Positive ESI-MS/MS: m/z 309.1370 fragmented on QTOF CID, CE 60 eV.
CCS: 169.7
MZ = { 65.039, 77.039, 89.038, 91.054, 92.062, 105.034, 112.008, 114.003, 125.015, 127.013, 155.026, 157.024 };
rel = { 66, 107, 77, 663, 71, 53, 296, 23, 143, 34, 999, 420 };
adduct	[M+H]+
formula	C16H21ClN2O2
smiles	COc1ccc(CNCC2CC(=O)N(C3CC3)C2)c(Cl)c1
